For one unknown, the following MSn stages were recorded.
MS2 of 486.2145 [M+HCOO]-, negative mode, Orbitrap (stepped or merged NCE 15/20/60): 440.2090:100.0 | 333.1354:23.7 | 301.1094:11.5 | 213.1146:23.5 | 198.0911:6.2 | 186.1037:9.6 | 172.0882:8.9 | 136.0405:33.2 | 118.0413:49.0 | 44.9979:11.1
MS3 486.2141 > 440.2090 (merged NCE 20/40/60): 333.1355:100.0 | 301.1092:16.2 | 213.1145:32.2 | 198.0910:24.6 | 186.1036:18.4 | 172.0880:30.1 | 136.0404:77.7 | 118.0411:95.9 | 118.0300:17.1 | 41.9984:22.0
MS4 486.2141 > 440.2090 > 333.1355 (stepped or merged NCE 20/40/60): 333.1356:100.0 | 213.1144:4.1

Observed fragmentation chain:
C27H28N5O4- -(CH2O2)-> C26H26N5O2- -(C7H9N)-> C19H17N4O2-
Formula: C26H27N5O2
Class: Organoheterocyclic compounds / Piperidines
Smiles: C1CN(C(=O)c2ccccc2OC)CC2(C1)Nc1cccnc1N=C2NCc1ccccc1
